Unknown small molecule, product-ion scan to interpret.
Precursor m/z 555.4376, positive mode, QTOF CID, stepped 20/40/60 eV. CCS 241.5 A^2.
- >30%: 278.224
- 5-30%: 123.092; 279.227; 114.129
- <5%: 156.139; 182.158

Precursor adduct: [2M+H]+
Proposed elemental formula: C16H27N3O
Enter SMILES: CCC1CCCN(C(=O)CC(C)c2c(C)n[nH]c2C)C1
